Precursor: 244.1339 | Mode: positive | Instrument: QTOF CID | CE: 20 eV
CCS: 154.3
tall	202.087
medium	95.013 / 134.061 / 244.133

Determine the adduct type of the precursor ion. [M+H]+. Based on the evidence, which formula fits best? C15H17NO2. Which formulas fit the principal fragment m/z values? 202.087 C12H12NO2+; 134.061 C8H8NO+; 95.013 C5H3O2+. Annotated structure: Cc1cccc(C(C)C)c1NC(=O)c1ccoc1.
